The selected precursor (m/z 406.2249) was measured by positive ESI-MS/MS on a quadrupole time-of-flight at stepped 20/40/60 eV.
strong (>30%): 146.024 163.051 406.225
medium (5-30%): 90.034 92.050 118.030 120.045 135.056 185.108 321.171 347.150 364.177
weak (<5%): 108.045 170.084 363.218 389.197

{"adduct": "[M+H]+", "neutral_mass": "405.2165", "precursor_ion": "C23H28N5O2+", "fragments": "185.108 C12H13N2+, 163.051 C8H7N2O2+, 146.024 C8H4NO2+", "formula": "C23H27N5O2", "rdbe": "13", "groups": "amide, urea, benzene ring, piperidine, imidazole", "smiles": "CC(C)n1c(C2CCCN(C(=O)c3cccc(NC(N)=O)c3)C2)nc2ccccc21"}
